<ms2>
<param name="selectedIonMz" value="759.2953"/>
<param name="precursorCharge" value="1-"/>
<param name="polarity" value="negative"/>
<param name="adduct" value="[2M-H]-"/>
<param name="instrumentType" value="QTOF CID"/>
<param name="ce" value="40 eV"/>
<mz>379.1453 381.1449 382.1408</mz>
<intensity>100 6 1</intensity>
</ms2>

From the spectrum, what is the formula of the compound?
C17H24N4O4S
